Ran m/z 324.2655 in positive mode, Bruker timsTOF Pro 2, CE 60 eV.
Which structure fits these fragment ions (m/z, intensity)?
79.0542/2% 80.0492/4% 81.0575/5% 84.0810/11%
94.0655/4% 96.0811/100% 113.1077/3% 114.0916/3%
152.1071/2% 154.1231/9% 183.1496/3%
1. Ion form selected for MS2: [M+H]+
2. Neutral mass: 323.2573
3. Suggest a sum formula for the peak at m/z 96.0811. C6H10N+
4. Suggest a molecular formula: C18H33N3O2
5. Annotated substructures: amide; tertiary amine; piperidine
6. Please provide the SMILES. C(C)(C)C(=O)NC1CCCN(CC(=O)N2CC(C)CC(C)C2)C1
